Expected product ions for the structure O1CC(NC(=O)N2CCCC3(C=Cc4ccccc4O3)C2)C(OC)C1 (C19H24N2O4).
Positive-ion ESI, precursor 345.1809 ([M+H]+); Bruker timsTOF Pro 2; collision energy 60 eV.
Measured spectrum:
MEDIUM [5-30%]: 107.074, 115.055, 127.055, 128.062, 129.071, 144.081, 145.065, 172.113, 182.061. STRONG [>30%]: 131.050, 172.077, 200.108.
CCS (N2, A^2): 175.8
